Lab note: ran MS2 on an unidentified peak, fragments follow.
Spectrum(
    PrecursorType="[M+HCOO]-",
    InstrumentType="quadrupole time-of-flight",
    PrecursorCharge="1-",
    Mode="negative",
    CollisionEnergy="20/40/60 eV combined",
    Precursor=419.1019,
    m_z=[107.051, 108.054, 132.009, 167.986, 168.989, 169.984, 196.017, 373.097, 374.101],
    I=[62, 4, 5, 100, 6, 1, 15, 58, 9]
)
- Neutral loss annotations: CH2O2 (formic acid from the adduct) to 373.097
- Candidate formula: C19H19ClN2O4
- Annotation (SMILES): C(COc1ccc(C)cc1)NC(=O)CCn1c(=O)oc2cc(Cl)ccc21
